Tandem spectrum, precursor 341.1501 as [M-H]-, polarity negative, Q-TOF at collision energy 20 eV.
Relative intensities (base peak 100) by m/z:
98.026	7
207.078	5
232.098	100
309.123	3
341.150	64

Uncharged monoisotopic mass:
342.1580
Formula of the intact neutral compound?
C19H22N2O4
Determine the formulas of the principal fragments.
232.098 C13H14NO3-; 207.078 C10H11N2O3-; 98.026 C4H4NO2-
Q: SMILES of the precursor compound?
COCc1ccccc1CNC(=O)C1CC(=O)N(Cc2ccco2)C1
